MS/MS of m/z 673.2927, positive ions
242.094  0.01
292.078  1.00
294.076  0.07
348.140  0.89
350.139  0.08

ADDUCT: [2M+Na]+
FORMULA: C17H24FNO2S
FRAGMENTS: 348.140 C17H24FNNaO2S+
GROUPS: amide, benzene ring, aryl fluoride
SMILES: C(C)(C)(C)S(=O)CCNC(=O)C1(c2cccc(F)c2)CCC1
INSTRUMENT: Bruker timsTOF Pro 2
COLLISION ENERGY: 40 eV
CCS: 257.1
